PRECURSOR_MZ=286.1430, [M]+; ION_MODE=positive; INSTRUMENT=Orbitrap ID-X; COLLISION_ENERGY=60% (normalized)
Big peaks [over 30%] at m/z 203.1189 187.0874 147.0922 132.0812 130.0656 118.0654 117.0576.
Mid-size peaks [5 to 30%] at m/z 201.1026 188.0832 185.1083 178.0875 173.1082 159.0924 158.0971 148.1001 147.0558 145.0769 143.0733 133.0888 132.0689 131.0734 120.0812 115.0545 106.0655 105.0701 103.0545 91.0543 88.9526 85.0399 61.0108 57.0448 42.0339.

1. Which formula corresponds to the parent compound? C15H18N4O2
2. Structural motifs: lactam; aniline nitrogen; benzene ring
3. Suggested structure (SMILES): Cc1noc(C(C)Nc2ccc3c(c2)CCCC(=O)N3)n1
